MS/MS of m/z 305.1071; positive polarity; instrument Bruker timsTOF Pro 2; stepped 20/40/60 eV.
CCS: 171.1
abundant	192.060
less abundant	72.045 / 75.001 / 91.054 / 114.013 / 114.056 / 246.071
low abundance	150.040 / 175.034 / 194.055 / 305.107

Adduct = [M+H]+
Formula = C14H16N4O2S
Smiles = CC(=O)NCCC(=O)Nc1nnc(Cc2ccccc2)s1
Name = N-(5-benzyl-1,3,4-thiadiazol-2-yl)-3-acetamidopropanamide
